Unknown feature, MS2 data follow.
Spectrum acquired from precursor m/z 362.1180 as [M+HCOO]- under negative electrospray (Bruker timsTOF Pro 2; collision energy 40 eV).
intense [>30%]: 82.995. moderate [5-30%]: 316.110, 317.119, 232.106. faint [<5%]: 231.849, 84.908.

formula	C16H19N3O2S
smiles	c1cc(C(=O)NC2CCN(C(=O)c3ccn(C)c3)CC2)cs1
